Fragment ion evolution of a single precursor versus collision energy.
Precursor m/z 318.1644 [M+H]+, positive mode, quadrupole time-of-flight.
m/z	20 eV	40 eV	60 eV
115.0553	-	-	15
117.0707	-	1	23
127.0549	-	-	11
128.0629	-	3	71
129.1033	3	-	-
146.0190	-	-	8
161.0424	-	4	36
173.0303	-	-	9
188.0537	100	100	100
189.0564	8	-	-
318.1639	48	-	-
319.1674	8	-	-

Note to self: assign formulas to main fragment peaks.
188.0537 C11H10NS+, 128.0629 C10H8+, 127.0549 C10H7+, 117.0707 C9H9+, 115.0553 C9H7+
Write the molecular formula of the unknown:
C17H23N3OS
Any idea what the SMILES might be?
Cc1ncsc1-c1ccc(CN2CCN(CCO)CC2)cc1
